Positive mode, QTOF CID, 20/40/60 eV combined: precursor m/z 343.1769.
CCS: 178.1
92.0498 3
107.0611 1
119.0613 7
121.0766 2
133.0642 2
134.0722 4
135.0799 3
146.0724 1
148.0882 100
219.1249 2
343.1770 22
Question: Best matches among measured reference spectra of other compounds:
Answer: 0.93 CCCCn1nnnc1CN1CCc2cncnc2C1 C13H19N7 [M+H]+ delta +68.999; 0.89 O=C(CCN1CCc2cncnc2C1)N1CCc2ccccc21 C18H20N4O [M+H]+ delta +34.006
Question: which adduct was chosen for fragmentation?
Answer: [M+H]+
Question: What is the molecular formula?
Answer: C18H22N4O3
Question: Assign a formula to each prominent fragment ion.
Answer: 148.0882 C8H10N3+; 135.0799 C9H11O+; 134.0722 C7H8N3+; 119.0613 C7H7N2+
Question: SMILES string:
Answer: O(C)c1ccccc1OCCNC(=O)CN1CCc2cncnc2C1
